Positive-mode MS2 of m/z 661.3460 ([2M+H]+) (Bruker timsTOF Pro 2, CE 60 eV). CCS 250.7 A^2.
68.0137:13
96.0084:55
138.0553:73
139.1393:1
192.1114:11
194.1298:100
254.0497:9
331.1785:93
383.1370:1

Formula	C17H22N4O3
Groups	amide; pyrrolidine
Smiles	Cc1noc(C23CCCC2CN(C(=O)c2conc2C(C)C)C3)n1
